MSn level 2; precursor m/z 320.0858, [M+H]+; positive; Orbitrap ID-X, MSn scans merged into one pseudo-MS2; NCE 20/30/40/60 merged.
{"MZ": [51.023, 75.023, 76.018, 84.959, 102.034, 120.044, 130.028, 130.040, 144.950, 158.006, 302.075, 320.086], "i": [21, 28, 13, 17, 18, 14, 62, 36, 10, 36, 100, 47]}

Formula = C18H13N3OS
Smiles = Cc1nc(-c2ccccc2NC(=O)c2cccc(C#N)c2)cs1
